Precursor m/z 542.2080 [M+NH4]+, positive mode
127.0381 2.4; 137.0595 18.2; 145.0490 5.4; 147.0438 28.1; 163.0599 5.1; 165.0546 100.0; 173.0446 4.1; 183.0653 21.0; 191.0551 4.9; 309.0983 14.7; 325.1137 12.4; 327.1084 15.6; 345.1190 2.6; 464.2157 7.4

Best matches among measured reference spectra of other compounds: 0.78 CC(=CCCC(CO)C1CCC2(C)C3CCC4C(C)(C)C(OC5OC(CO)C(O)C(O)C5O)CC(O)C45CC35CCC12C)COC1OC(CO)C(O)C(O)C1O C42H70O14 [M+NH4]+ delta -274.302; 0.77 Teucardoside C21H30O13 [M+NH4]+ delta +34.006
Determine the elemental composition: C21H32O15
Assign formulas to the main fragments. 183.0653 C9H11O4+, 165.0546 C9H9O3+, 147.0438 C9H7O2+
Class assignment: Organooxygen compounds
Identify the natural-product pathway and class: Terpenoids; Monoterpenoids; Iridoids monoterpenoids
Give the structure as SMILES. OCC1OC(OCC2OC(OC3OC=CC4C(O)C5OC5(CO)C34)C(O)C(O)C2O)C(O)C(O)C1O
Can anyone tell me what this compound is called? Rehmannioside A
Occurs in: Rehmannia glutinosa
MS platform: Orbitrap ID-X
Collision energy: NCE 15
